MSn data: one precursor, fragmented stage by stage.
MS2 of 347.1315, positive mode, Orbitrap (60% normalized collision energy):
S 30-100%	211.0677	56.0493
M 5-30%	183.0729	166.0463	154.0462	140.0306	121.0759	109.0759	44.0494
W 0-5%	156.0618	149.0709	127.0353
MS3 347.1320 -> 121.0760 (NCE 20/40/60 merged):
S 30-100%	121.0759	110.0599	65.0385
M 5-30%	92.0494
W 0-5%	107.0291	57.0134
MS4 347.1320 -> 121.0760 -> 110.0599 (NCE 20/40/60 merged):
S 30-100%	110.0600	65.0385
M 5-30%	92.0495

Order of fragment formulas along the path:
C17H17F2N4O2+ -(C10H8F2N2O2)-> C7H9N2+
Q: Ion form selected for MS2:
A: [M+H]+
Q: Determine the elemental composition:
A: C17H16F2N4O2
Q: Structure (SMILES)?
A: Cc1ccnc(NC(=O)CN2CCN(c3ccc(F)c(F)c3)C2=O)c1
